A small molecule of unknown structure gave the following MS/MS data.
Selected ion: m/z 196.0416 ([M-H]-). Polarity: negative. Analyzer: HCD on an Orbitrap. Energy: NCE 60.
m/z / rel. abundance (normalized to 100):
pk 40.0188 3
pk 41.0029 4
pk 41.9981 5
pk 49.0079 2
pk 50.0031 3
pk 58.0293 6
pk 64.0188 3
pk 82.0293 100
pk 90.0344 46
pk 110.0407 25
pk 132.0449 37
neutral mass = 197.0488
precursor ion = C9H7FNO3-
fragments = 132.0449 C8H6NO-; 110.0407 C6H5FN-; 90.0344 C6H4N-
diagnostic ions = 41.9981 = cyanate
formula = C9H8FNO3
rdbe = 6
groups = carboxylic acid, amide, benzene ring, aryl fluoride
name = 5-acetamido-2-fluorobenzoic acid
smiles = CC(=O)Nc1ccc(F)c(C(=O)O)c1
